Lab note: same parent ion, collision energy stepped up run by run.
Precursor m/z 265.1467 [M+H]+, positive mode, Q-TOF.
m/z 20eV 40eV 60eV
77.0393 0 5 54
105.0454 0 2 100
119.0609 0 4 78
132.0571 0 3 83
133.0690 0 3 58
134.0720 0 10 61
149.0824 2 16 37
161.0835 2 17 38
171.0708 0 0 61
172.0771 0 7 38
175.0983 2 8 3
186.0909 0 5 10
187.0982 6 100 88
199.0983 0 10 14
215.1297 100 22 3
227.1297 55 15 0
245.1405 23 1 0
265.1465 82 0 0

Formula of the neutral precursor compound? C13H17FN4O. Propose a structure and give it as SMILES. Cc1nnc(N2CCCC(F)(CO)C2)c(C#N)c1C.
